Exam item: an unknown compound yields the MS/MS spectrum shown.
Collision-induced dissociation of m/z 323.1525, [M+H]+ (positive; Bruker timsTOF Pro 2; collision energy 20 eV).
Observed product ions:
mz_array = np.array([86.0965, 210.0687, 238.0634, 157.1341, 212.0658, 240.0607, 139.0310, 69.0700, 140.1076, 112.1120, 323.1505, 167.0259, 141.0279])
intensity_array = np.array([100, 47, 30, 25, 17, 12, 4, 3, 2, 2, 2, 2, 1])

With [M+H]+ as the ion type, we get M = 323.1525 - 1.0073 = 322.1452.
Mass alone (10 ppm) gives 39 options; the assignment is C17H23ClN2O2, error +1.3 ppm, RDBE 7.
Peak-by-peak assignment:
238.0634 C12H13ClNO2+, loss of C5H11N
210.0687 C11H13ClNO+, loss of C6H11NO
157.1341 C8H17N2O+, loss of C9H7ClO
139.0310 C8H8Cl+, loss of C9H16N2O2
86.0965 C5H12N+, loss of C12H12ClNO2
Substructure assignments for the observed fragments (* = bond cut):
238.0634 *C(=O)C(C)NC(=O)CCc1ccccc1Cl
210.0687 *C(C)NC(=O)CCc1ccccc1Cl
157.1341 *NC(C)C(=O)NC1CCCC1
139.0310 *CCc1ccccc1Cl
Best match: c1cccc(Cl)c1CCC(=O)NC(C)C(=O)NC1CCCC1 [C17H23ClN2O2]
